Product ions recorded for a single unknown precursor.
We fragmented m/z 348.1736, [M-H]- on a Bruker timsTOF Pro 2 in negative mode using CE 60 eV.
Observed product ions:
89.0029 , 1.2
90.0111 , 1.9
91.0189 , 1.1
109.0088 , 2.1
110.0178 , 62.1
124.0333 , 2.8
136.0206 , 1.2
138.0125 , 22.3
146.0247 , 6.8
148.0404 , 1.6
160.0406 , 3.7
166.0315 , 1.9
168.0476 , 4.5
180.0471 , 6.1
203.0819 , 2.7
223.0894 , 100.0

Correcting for [M-H]-, the parent compound comes out at 348.1736 + 1.0073 = 349.1809 Da.
Formula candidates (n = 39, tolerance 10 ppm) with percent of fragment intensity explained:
C11H24FN9OS +0.1 ppm, 99%
C18H24FN3O3 +2.0 ppm, 100%
C14H23N9S +3.3 ppm, 99%
C16H24ClN7 +7.7 ppm, 99%
Fragments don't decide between C18H24FN3O3 and C14H23N9S here. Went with C18H24FN3O3 (+2.0 ppm, RDBE 8).
My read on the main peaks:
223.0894 C11H12FN2O2-, loss of C7H11NO
180.0471 C9H7FNO2-, loss of C9H16N2O
168.0476 C8H7FNO2-, loss of C10H16N2O
160.0406 C9H6NO2-, loss of C9H17FN2O
146.0247 C8H4NO2-, loss of C10H19FN2O
Everything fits O=C(NC1CCCCC1)N1CCN(C(=O)c2ccc(O)cc2F)CC1, a C18H24FN3O3 molecule.
